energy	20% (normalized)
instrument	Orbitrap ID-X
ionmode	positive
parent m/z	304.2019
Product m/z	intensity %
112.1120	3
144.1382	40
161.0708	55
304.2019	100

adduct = [M+H]+
neutral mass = 303.1947
candidate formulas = C17H25N3O2 (-0.2 ppm), C10H25N9S (-2.4 ppm), C12H26ClN7 (+2.6 ppm), C14H26FN3O3 (-3.9 ppm); 6 CHNOPSFCl formulas within 5 ppm
formula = C17H25N3O2
precursor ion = C17H26N3O2+
fragments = 161.0708 C9H9N2O+, 144.1382 C8H18NO+, 112.1120 C7H14N+
smiles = COC1CCN(C(=O)Nc2cccc(C3CC3)n2)CC1(C)C
